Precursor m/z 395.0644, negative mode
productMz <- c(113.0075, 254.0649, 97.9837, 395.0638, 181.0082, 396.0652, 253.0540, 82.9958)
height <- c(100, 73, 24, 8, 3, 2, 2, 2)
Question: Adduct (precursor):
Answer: [M-H]-
Question: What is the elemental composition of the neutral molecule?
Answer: C19H16N4O2S2
Question: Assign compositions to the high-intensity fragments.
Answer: 113.0075 C5H5OS-
Question: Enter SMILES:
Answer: c1(-c2sc(NC(=O)c3sccc3OC)nc2-c2ccccc2)nccn1C
Question: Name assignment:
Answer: 3-methoxy-N-[5-(1-methyl-1H-imidazol-2-yl)-4-phenyl-1,3-thiazol-2-yl]thiophene-2-carboxamide
Question: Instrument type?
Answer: Bruker timsTOF Pro 2
Question: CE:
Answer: 40 eV
Question: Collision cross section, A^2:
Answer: 198.4
